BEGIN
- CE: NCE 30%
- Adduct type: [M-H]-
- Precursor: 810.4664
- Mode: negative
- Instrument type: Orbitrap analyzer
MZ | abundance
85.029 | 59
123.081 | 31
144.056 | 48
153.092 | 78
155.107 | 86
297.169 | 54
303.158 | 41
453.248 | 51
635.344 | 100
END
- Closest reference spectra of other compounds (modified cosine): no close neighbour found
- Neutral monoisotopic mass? 811.4731
- What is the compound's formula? C43H65N5O10
- Top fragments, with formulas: 635.344 C35H47N4O7-; 453.248 C24H37O8-; 144.056 C8H6N3-; 85.029 C4H5O2-
- Loss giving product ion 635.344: C8H17NO3
- RDBE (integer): 14
- Class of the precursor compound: Carbohydrates and carbohydrate conjugates
- Structure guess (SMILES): CCC1OC(=O)C(C)C(=O)C(C)C(OC2OC(C)CC(N(C)C)C2O)C(C)(OC)CC(C)C(=O)C(C)C2N(CCCCn3cnc(-c4cccnc4)c3)C(=O)OC12C
- What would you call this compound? Telithromycin
